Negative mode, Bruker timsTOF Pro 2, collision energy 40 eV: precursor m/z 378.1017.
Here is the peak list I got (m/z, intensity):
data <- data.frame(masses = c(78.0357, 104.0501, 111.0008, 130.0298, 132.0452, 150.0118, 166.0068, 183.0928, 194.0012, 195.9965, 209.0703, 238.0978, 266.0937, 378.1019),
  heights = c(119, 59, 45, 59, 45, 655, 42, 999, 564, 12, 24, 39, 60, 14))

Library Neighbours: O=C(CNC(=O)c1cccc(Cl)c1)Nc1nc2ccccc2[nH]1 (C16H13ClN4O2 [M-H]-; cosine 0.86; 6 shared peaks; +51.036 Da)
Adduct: [M-H]-
Formula: C21H18ClN3O2
Smiles: O=C(CNC(=O)c1cccc(Cl)c1)Nc1ccc(Cc2ccncc2)cc1
